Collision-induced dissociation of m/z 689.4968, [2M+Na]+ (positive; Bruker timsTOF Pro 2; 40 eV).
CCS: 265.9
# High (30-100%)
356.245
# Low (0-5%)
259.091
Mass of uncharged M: 333.2529. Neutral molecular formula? C18H31N5O. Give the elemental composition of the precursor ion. C36H62N10NaO2+.
